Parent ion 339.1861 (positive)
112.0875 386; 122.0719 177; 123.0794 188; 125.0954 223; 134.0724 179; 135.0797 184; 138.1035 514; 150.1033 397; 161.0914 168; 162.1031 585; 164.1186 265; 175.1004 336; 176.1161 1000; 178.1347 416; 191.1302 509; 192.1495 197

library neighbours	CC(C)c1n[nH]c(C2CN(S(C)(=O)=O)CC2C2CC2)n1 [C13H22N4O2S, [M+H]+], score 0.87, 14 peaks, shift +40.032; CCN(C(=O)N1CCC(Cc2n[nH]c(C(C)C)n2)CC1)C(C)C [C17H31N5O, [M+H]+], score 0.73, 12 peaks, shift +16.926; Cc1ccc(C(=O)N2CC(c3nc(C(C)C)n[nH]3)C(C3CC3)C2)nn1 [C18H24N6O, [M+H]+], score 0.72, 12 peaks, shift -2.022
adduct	[M+H]+
neutral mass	338.1776
formula	C16H26N4O2S
fragments	192.1495 C11H18N3+, 191.1302 C10H15N4+, 178.1347 C10H16N3+, 164.1186 C9H14N3+, 162.1031 C9H12N3+, 150.1033 C8H12N3+, 138.1035 C7H12N3+, 112.0875 C5H10N3+
groups	sulfonamide; pyrrolidine
smiles	C=CCCS(=O)(=O)N1CC(c2nc(C(C)C)n[nH]2)C(C2CC2)C1
name	5-[(3R,4R)-1-(but-3-ene-1-sulfonyl)-4-cyclopropylpyrrolidin-3-yl]-3-(propan-2-yl)-1H-1,2,4-triazole
instrument	Bruker timsTOF Pro 2
collision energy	60 eV
ccs	181.0
